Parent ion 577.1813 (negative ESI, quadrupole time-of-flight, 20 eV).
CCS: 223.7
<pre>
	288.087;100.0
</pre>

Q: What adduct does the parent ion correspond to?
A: [2M-H]-
Q: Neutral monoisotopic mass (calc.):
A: 289.0950
Q: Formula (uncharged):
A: C15H15NO5
Q: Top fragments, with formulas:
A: 288.087 C15H14NO5-
Q: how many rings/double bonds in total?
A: 9
